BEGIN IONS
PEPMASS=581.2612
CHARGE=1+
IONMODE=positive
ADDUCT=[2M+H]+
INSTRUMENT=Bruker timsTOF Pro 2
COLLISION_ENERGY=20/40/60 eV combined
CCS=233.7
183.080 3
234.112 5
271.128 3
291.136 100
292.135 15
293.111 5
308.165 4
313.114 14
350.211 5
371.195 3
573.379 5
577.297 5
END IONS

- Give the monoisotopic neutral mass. 290.1267
- Which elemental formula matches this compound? C15H18N2O4
- Any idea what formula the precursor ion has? C30H37N4O8+
- Major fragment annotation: 291.136 C15H19N2O4+; 234.112 C13H16NO3+
- how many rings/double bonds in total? 8
- Structural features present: amide; carbamate; benzene ring
- What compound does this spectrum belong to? 2-[2-(4-methylphenoxy)propanoyl]-5-oxa-2,7-diazaspiro[3.4]octan-6-one
- Structure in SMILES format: Cc1ccc(OC(C)C(=O)N2CC3(CNC(=O)O3)C2)cc1
